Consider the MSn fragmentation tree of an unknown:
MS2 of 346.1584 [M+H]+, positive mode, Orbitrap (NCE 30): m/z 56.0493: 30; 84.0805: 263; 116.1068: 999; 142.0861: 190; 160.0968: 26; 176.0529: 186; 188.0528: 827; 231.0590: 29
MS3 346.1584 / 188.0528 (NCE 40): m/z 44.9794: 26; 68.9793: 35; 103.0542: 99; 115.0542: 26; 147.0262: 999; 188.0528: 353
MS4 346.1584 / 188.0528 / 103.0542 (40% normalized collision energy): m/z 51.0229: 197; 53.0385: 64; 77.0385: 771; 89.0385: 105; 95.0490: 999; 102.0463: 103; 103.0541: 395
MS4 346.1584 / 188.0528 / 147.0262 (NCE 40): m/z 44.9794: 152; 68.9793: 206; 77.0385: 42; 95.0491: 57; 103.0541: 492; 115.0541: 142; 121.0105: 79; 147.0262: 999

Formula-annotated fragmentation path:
C18H24N3O2S+, minus C7H14N2O2 gives C11H10NS+, minus C2H3N gives C9H7S+
Q: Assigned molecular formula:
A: C18H23N3O2S
Q: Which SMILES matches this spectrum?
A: COCC1CCN(C(=O)NCc2ccc(-c3csc(C)n3)cc2)C1
